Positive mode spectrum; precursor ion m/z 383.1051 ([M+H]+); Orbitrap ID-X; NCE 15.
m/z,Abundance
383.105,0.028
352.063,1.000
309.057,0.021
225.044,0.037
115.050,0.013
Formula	C15H19ClN6O2S
Neutral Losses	CH5N (methylamine) to 352.063
Smiles	CCn1c(CNc2cccc(Cl)c2)nnc1SCC(=O)NC(=O)NC
